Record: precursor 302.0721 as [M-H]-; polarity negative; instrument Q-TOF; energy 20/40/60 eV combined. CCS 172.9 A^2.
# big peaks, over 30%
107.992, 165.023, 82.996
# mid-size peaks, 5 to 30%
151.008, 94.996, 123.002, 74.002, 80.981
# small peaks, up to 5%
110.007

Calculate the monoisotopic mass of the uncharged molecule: 303.0790. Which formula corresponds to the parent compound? C13H13N5O2S. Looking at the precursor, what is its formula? C13H12N5O2S-. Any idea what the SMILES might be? CC(NC(=O)Cn1nnc(-c2cccs2)n1)c1ccco1.
